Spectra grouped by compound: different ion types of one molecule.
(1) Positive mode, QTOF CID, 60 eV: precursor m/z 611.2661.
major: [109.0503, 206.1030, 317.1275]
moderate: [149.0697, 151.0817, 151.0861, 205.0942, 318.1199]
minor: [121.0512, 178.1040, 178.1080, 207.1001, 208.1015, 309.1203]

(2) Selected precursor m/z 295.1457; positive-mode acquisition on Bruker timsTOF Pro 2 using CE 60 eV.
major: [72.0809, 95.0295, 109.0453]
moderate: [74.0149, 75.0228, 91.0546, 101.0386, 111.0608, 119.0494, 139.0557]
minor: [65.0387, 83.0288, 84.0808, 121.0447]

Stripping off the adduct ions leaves 294.1384 from 611.2661 as [2M+Na]+, 294.1384 from 295.1457 as [M+H]+.
Formula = C15H19FN2O3
Fragments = from the [2M+Na]+ precursor, 317.1275 C15H19FN2NaO3+; 205.0942 C9H14N2NaO2+; 151.0861 C8H11N2O+; 149.0697 C8H9N2O+
Smiles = CC(Oc1cccc(F)c1)C(=O)NCC(=O)N1CCCC1
Name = 2-(3-fluorophenoxy)-N-[2-oxo-2-(pyrrolidin-1-yl)ethyl]propanamide
